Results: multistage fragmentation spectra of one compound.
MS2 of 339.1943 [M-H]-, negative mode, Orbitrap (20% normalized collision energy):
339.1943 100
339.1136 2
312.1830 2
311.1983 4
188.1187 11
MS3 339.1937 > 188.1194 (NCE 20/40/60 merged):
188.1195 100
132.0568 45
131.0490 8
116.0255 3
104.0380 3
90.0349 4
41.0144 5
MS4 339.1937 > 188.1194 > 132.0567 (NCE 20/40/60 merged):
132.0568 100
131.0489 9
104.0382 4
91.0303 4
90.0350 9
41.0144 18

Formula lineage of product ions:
C18H23N6O- -(C7H9N3O)-> C11H14N3- -(C4H8)-> C7H6N3-
From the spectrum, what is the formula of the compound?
C18H24N6O
Structure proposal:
CCC(C)n1ncc2c(C(=O)Nc3c(C)nn(C)c3C)cc(C)nc21
